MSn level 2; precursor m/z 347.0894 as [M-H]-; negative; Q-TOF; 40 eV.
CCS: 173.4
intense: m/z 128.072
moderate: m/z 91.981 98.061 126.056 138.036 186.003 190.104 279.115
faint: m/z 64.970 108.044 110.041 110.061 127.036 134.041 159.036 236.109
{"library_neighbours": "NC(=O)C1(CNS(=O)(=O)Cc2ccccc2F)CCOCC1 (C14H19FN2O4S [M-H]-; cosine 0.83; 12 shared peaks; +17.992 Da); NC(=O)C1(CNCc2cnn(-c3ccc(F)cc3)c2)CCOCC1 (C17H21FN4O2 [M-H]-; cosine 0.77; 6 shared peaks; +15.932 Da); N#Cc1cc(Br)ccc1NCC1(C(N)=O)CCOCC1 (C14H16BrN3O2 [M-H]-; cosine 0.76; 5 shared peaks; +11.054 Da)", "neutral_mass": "348.0955", "formula": "C14H18F2N2O4S", "smiles": "NC(=O)C1(CNS(=O)(=O)Cc2c(F)cccc2F)CCOCC1"}
